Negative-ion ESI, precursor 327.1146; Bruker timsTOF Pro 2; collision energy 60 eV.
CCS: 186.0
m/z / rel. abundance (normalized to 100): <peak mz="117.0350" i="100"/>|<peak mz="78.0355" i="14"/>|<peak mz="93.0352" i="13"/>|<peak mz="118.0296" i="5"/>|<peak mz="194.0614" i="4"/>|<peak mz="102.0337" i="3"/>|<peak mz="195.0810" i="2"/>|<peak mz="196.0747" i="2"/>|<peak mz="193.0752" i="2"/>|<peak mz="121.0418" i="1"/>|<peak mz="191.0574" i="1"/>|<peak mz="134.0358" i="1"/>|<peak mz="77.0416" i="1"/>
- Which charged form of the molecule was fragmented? [M-H]-
- Molecular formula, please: C21H16N2O2
- Inferred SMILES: O=C(NC(c1ccccc1)c1cc2ccccc2o1)c1ccncc1
- Can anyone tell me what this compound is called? N-[(1-benzofuran-2-yl)(phenyl)methyl]pyridine-4-carboxamide
